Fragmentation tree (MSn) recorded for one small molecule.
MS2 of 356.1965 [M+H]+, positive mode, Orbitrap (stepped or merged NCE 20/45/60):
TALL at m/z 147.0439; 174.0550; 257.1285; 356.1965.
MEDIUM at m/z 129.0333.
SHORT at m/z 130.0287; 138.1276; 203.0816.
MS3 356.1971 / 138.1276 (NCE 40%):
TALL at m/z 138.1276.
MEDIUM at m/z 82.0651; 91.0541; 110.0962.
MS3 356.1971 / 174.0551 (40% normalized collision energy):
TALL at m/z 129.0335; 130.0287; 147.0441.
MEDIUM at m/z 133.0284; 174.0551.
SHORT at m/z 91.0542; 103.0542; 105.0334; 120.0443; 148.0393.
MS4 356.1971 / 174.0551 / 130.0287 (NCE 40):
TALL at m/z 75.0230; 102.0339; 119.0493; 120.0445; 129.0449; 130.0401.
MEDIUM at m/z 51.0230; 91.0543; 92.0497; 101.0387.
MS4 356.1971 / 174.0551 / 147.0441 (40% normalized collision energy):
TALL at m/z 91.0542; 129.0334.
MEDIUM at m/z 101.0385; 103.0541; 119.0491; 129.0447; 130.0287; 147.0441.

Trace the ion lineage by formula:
C20H26N3O3+, minus C11H10N2O3 gives C9H16N+
C20H26N3O3+, minus C10H18N2O gives C10H8NO2+, minus C2H4O gives C8H4NO+
C20H26N3O3+, minus C10H18N2O gives C10H8NO2+, minus CHN gives C9H7O2+
Which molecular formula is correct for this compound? C20H25N3O3. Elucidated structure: O=C1c2ccccc2C(=O)N1CCN1CCCC(N2CCCCC2=O)C1.
